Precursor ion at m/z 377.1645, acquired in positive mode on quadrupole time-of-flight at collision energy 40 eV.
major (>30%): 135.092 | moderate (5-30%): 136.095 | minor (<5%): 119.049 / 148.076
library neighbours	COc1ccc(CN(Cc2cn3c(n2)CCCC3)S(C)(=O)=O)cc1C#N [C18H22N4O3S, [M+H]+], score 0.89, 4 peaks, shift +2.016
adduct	[M+H]+
neutral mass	376.1569
formula	C18H24N4O3S
groups	amide; sulfonamide; benzene ring; imidazole
smiles	CNC(=O)c1cccc(CN(Cc2cn3c(n2)CCCC3)S(C)(=O)=O)c1
